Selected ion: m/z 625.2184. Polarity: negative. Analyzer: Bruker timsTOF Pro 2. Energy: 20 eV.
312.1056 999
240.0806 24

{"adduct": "[2M-H]-", "formula": "C15H17F2NO4", "fragments": "312.1056 C15H16F2NO4-"}
